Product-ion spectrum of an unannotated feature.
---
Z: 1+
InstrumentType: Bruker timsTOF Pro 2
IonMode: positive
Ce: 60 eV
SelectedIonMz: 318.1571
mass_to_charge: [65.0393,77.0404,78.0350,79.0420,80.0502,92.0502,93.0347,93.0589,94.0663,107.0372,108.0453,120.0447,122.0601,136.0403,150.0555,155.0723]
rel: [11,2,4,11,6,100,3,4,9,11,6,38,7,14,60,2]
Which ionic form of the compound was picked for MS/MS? [M+H]+. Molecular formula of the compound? C15H19N5O3. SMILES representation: COc1nc(C)ccc1C(=O)N1CC(OC)C(c2c[nH]nn2)C1.
